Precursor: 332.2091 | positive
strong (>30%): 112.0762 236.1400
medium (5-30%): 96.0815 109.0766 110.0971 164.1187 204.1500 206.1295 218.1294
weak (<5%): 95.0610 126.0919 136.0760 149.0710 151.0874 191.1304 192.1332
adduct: [M+H]+
neutral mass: 331.2008
candidate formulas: C16H30ClN3O2 (-2.5 ppm), C17H25N5O2 (+3.0 ppm), C14H29N5O2S (-7.2 ppm); 16 CHNOPSFCl formulas within 10 ppm
formula: C17H25N5O2
fragments: 236.1400 C12H18N3O2+, 218.1294 C12H16N3O+, 112.0762 C6H10NO+, 110.0971 C7H12N+, 96.0815 C6H10N+
name: 3-[(3-cyclopropyl-1,2,4-oxadiazol-5-yl)methyl]-1-[2-(1-methyl-1H-pyrazol-5-yl)ethyl]piperidin-3-ol
smiles: Cn1nccc1CCN1CCCC(O)(Cc2nc(C3CC3)no2)C1
instrument: Bruker timsTOF Pro 2
collision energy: 40 eV
ccs: 178.4
